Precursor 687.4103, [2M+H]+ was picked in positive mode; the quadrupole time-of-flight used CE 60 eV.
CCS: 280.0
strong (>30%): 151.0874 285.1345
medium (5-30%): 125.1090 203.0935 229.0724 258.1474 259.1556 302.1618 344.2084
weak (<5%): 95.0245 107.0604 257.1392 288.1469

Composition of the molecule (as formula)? C18H25N5O2. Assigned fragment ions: 344.2084 C18H26N5O2+, 302.1618 C15H20N5O2+, 285.1345 C15H17N4O2+, 259.1556 C14H19N4O+, 229.0724 C11H9N4O2+, 203.0935 C10H11N4O+, 151.0874 C8H11N2O+, 125.1090 C7H13N2+. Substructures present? amide, urea, benzene ring, pyrazole. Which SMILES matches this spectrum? CC(C)Cn1cc(C(=O)Nc2ccc(NC(=O)NC(C)C)cc2)cn1.
